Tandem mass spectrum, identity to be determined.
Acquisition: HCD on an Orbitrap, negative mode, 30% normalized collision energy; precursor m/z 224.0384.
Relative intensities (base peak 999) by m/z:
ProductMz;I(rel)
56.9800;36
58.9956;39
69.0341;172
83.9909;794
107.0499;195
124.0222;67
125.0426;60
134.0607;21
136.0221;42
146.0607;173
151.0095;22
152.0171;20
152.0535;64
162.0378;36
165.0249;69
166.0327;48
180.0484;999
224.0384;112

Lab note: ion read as [M-H]-, so M = 224.0384 + 1.0073 = 225.0457 Da.
5 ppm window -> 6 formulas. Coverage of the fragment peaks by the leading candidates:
C8H13F2NS2 -0.3 ppm, 37%
C10H11NO3S -1.3 ppm, 100%
C5H12ClN5OS +2.5 ppm, 37%
C7H9F2NO5 +3.5 ppm, 13%
Only C10H11NO3S explains m/z 180.0484, assigning it to C9H10NOS-; C8H13F2NS2 does not.
In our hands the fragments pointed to C10H11NO3S: -1.3 ppm, RDBE 6.
Fragments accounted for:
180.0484 C9H10NOS-, loss of carbon dioxide (CO2)
166.0327 C8H8NOS-, loss of C2H2O2
165.0249 C8H7NOS-, loss of C2H3O2
162.0378 C9H8NS-, loss of CH2O3
152.0535 C8H10NS-, loss of C2O3
136.0221 C7H6NS-, loss of C3H4O3
125.0426 C7H9S-, loss of C3HNO3
124.0222 C6H6NS-, loss of C4H4O3
69.0341 C4H5O-, loss of C6H5NO2S
Answer: 2-{5-oxo-4H,5H,6H,7H,8H-thieno[3,2-b]azepin-4-yl}acetic acid; C10H11NO3S; O=C(O)CN1C(=O)CCCc2sccc21
Isomeric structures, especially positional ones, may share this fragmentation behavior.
